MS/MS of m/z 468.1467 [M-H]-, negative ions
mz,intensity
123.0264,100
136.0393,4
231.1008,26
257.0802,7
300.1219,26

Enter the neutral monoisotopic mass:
469.1559
Neutral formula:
C25H27NO6S
Which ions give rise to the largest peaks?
300.1219 C17H18NO4-, 257.0802 C15H13O4-, 231.1008 C14H15O3-, 123.0264 C7H7S-
m/z 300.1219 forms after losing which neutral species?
C8H8O2S
Please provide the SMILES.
COc1ccc2c(C)c(CCC(=O)NC(CSCc3ccccc3)C(=O)O)c(=O)oc2c1C
Library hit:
EiM07-20368
Instrument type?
Orbitrap ID-X
CE:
NCE 20%
